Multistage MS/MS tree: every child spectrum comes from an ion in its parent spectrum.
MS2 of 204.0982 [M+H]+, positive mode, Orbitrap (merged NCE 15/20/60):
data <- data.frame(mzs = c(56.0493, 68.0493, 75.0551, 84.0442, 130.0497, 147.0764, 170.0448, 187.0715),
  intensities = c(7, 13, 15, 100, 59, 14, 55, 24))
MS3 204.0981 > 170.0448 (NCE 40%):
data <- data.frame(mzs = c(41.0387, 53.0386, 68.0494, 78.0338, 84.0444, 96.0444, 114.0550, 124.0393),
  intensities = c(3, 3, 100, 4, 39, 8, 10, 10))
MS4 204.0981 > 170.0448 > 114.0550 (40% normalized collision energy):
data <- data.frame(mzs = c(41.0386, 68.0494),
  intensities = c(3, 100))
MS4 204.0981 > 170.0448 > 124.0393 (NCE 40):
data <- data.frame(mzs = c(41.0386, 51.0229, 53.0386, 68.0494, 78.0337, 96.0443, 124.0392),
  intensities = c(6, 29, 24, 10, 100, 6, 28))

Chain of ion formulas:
C7H14N3O4+ -(H6N2)-> C7H8NO4+ -(C2O2)-> C5H8NO2+
C7H14N3O4+ -(H6N2)-> C7H8NO4+ -(CH2O2)-> C6H6NO2+
formula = C7H13N3O4
class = Carboxylic acids and derivatives / Amino acids, peptides, and analogues
name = Glycyl-l-glutamine
smiles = NCC(=O)NC(CCC(N)=O)C(=O)O
